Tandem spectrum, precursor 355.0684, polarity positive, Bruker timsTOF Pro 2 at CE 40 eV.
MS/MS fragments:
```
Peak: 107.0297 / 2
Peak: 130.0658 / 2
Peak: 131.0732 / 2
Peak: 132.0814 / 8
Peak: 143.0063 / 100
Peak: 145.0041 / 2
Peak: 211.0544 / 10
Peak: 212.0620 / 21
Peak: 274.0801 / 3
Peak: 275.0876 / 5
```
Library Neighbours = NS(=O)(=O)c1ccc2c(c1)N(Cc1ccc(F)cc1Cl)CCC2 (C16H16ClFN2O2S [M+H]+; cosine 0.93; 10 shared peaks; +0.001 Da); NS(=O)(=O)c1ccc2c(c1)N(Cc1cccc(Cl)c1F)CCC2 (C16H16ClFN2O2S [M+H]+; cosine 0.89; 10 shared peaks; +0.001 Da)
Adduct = [M+H]+
Formula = C16H16ClFN2O2S
Smiles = NS(=O)(=O)c1ccc2c(c1)N(Cc1ccc(Cl)c(F)c1)CCC2
